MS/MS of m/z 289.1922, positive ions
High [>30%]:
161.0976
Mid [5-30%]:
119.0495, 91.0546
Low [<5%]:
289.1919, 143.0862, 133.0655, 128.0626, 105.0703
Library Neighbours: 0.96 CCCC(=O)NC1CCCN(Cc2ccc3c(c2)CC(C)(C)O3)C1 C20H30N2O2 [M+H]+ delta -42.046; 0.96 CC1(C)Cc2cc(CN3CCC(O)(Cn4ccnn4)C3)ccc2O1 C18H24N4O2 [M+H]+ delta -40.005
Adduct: [M+H]+
Neutral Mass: 288.1838
Formula: C17H24N2O2
Precursor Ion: C17H25N2O2+
Diagnostic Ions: 91.0546 = benzyl/tropylium
Smiles: CC1(C)Cc2cc(CN3CCC(C(N)=O)CC3)ccc2O1
Instrument: Bruker timsTOF Pro 2
Collision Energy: 20/40/60 eV combined
